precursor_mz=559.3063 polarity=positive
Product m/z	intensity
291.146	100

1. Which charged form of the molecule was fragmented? [2M+Na]+
2. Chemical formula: C17H20N2O
3. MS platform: Bruker timsTOF Pro 2
4. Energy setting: 40 eV
5. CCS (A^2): 237.9
